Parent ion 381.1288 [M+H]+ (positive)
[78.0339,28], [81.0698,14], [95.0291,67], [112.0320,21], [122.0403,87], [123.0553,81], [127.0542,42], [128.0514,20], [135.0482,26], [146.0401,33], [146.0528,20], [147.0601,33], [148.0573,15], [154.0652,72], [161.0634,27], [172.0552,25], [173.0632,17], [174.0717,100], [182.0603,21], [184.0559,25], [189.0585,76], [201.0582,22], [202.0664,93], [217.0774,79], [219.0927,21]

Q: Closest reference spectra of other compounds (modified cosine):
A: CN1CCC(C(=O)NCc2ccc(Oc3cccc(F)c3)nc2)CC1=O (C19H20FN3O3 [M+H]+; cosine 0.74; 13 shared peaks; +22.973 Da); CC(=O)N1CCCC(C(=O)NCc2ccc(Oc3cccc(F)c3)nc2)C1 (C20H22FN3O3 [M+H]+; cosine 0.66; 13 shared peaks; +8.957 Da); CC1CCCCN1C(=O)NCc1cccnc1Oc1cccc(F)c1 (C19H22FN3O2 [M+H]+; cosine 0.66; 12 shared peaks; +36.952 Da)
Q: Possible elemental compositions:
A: C10H23ClF2N6O3S (+1.7 ppm), C18H21FN2O4S (+2.4 ppm), C12H22FN6O3PS (+5.1 ppm), C14H27ClF2O5S (-5.4 ppm); 144 CHNOPSFCl formulas within 10 ppm
Q: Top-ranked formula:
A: C18H21FN2O4S
Q: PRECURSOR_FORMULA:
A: C18H22FN2O4S+
Q: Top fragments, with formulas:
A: 217.0774 C12H10FN2O+; 202.0664 C12H9FNO+; 174.0717 C11H9FN+; 161.0634 C7H13O2S+; 154.0652 C11H8N+; 123.0553 C6H7N2O+; 95.0291 C6H4F+; 78.0339 C5H4N+
Q: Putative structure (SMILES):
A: O=S(=O)(CCC1CCCO1)NCc1ccc(Oc2cccc(F)c2)nc1
Q: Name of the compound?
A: N-{[6-(3-fluorophenoxy)pyridin-3-yl]methyl}-2-(oxolan-2-yl)ethane-1-sulfonamide
Q: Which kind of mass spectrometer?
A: Bruker timsTOF Pro 2
Q: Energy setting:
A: 60 eV
Q: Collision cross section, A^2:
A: 193.8
